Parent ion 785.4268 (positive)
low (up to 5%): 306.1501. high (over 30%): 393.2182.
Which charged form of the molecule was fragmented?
[2M+H]+
Identify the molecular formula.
C24H28N2O3
Translate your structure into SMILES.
Cc1cc(C(=O)N2CCOCC2)ccc1NC(=O)C1(C)CCCc2ccccc21
Any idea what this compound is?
1-methyl-N-[2-methyl-4-(morpholine-4-carbonyl)phenyl]-1,2,3,4-tetrahydronaphthalene-1-carboxamide
Which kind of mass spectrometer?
Bruker timsTOF Pro 2
Which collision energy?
40 eV
Collision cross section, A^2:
282.7
